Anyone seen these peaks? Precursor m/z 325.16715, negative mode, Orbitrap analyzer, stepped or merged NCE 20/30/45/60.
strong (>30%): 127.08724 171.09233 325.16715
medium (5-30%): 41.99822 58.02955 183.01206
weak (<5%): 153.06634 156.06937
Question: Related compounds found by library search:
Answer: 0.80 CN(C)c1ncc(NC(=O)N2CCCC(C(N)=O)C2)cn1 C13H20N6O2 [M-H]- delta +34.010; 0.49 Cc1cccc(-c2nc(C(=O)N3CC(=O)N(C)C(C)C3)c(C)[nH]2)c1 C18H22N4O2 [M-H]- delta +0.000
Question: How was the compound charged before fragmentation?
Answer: [M-H]-
Question: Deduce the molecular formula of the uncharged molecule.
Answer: C18H22N4O2
Question: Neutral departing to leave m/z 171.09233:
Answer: C7H10N2O2
Question: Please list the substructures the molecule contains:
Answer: amide; urea; benzene ring; pyridine; piperidine
Question: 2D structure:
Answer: CCc1cc(NC(=O)N2CCCC(C(N)=O)C2)c2ccccc2n1
